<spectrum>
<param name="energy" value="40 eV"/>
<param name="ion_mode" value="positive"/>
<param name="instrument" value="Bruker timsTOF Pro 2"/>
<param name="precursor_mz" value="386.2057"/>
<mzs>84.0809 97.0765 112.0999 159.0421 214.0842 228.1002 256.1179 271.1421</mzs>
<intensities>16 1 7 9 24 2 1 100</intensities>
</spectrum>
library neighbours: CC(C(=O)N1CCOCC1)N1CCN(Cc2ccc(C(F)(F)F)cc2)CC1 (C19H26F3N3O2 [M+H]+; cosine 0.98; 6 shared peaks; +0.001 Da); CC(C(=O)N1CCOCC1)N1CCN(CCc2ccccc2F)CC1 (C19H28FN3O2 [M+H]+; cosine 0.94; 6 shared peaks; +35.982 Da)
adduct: [M+H]+
formula: C19H26F3N3O2
fragments: 271.1421 C14H18F3N2+, 214.0842 C11H11F3N+, 159.0421 C8H6F3+, 112.0999 C6H12N2+, 84.0809 C5H10N+
groups: amide, tertiary amine, benzene ring, piperazine, morpholine, trifluoromethyl
smiles: CC(C(=O)N1CCOCC1)N1CCN(Cc2cccc(C(F)(F)F)c2)CC1
name: 1-(morpholin-4-yl)-2-(4-{[3-(trifluoromethyl)phenyl]methyl}piperazin-1-yl)propan-1-one
